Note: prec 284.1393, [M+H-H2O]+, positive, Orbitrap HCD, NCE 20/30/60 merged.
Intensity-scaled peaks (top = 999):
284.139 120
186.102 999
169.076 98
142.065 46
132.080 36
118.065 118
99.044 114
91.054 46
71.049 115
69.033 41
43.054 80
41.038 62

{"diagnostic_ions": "91.054 = benzyl/tropylium", "formula": "C16H19N3O3", "groups": "amide, alcohol, benzene ring, pyrazole", "smiles": "O=C(NCC(O)c1ccc(-n2cccn2)cc1)C1CCOC1", "name": "N-{2-hydroxy-2-[4-(1H-pyrazol-1-yl)phenyl]ethyl}oxolane-3-carboxamide"}
